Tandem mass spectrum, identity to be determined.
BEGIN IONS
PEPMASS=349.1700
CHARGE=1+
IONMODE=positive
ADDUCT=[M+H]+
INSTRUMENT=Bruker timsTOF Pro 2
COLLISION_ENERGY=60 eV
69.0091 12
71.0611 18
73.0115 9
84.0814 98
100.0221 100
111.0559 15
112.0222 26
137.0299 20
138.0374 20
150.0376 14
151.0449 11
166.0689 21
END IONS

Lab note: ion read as [M+H]+, so M = 349.1700 - 1.0073 = 348.1627 Da.
Entry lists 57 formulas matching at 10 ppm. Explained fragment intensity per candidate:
C14H25FN4O3S -1.2 ppm, 100%
C17H24N4O2S +2.1 ppm, 100%
C15H29N2O3PS -2.7 ppm, 100%
Parsimony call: C17H24N4O2S (+2.1 ppm, RDBE 8) beats C14H25FN4O3S, which covers the fragments equally but needs more heteroatom kinds.
Sub-formulas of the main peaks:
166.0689 C9H12NS+, loss of C8H13N3O2
138.0374 C7H8NS+, loss of C10H17N3O2
137.0299 C7H7NS+, loss of C10H18N3O2
112.0222 C5H6NS+, loss of C12H19N3O2
100.0221 C4H6NS+, loss of C13H19N3O2
84.0814 C5H10N+, loss of C12H15N3O2S; tetrahydropyridinium (piperidine type)
71.0611 C3H7N2+, loss of C14H18N2O2S
Substructures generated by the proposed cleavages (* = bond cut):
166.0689 *CCCCC(*)c1nc(C)cs1
138.0374 *CCC(*)c1nc(C)cs1
137.0299 *CCC(*)c1nc(C)cs1
112.0222 *C(*)c1nc(C)cs1
Compound: CCc1noc(CCCC(=O)N2CCCCC2c2nc(C)cs2)n1; Formula: C17H24N4O2S
